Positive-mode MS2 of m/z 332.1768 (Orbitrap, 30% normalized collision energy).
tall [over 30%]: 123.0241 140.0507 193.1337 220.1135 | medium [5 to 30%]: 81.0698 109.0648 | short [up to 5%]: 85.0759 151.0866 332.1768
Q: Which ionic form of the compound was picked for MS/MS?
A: [M+H]+
Q: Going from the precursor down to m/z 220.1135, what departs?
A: C5H8N2O
Q: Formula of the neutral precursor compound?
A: C18H22FN3O2
Q: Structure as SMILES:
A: CC(C)c1noc(C2(NC(=O)c3ccccc3F)CCCCC2)n1
Q: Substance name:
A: 2-FLUORO-N-{1-[3-(PROPAN-2-YL)-1,2,4-OXADIAZOL-5-YL]CYCLOHEXYL}BENZAMIDE
